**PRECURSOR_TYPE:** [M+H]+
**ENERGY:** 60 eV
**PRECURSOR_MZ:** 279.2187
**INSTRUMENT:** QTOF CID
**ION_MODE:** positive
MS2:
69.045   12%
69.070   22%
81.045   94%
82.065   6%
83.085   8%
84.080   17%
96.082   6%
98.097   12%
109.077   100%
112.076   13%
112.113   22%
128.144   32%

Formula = C15H26N4O
Smiles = CC1(C)CCCN(C(=O)NCCCn2cccn2)CC1
